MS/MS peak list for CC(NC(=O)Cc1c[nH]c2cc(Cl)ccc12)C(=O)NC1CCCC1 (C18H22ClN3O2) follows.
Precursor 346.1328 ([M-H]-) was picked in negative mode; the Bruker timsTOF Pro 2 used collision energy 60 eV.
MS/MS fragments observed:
80.0502 (0.03) (C5H6N-), 82.0668 (0.26) (C5H8N-), 84.0816 (0.30) (C5H10N-), 87.0567 (0.19) (C3H7N2O-), 138.0919 (0.65) (C8H12NO-), 139.0883 (0.33) (C7H11N2O-), 150.0115 (0.14) (C8H5ClN-), 153.1010 (0.02), 155.1190 (1.00) (C8H15N2O-), 162.0103 (0.41) (C9H5ClN-)
164.0272 (0.20) (C9H7ClN-), 190.0077 (0.04) (C10H5ClNO-)
